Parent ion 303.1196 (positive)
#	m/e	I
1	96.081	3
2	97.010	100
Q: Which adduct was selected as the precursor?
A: [M+H]+
Q: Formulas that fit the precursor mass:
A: C13H22N2O2S2 (+0.2 ppm), C10H18ClF3N4O (+0.7 ppm), C13H19F5S (-1.5 ppm), C12H24ClFO3S (+1.5 ppm), C12H22Cl2F2N2 (-1.6 ppm); 24 CHNOPSFCl formulas within 5 ppm
Q: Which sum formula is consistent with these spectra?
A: C13H22N2O2S2
Q: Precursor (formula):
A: C13H23N2O2S2+
Q: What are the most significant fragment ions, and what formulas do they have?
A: 97.010 C5H5S+
Q: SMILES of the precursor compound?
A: CCS(=O)(=O)NCC1CCN(Cc2ccsc2)CC1
Q: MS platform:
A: Orbitrap ID-X
Q: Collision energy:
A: 60% (normalized)
